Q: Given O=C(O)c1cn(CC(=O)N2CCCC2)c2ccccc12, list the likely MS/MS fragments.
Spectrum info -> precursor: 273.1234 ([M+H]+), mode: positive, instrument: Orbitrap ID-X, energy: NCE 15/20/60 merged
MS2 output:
84.0807 4 C5H10N+
97.0076 7 C8H+
103.0541 5
125.0024 3 C9HO+
130.0651 100 C9H8N+
132.0807 9 C9H10N+
229.1338 74 C14H17N2O+
255.1129 4 C15H15N2O2+
